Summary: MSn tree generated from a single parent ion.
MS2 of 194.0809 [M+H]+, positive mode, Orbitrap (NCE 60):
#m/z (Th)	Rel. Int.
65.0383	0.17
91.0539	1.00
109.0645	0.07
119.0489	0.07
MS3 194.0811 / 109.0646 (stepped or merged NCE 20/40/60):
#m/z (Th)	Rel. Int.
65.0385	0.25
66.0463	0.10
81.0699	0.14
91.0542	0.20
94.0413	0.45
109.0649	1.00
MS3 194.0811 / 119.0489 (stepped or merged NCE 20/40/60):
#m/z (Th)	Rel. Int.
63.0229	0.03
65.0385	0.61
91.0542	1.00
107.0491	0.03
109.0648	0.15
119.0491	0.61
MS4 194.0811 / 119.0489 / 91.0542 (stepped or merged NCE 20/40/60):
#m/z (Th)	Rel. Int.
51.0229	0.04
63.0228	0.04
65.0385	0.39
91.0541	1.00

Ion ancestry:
C10H12NO3+, minus C2H5NO2 gives C8H7O+, minus CO gives C7H7+
Neutral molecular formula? C10H11NO3. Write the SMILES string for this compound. Cc1ccccc1C(=O)NCC(=O)O. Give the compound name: 2-Methylhippuric acid.
